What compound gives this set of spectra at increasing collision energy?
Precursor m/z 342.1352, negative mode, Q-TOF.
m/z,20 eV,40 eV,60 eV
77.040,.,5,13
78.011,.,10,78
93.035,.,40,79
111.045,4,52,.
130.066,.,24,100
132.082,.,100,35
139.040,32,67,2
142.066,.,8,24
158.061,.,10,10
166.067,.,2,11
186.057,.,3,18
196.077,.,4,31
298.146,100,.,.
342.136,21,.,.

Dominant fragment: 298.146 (C18H20NO3-) at low energy, 130.066 (C9H8N-) at high energy.
{"adduct": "[M-H]-", "fragments": "298.146 C18H20NO3-, 196.077 C13H10NO-, 186.057 C11H8NO2-, 158.061 C10H8NO-, 142.066 C10H8N-, 139.040 C7H7O3-, 132.082 C9H10N-, 130.066 C9H8N-", "formula": "C19H21NO5", "smiles": "CCc1oc(C(=O)N2CC(C)OCC2c2ccccc2)cc1C(=O)O"}
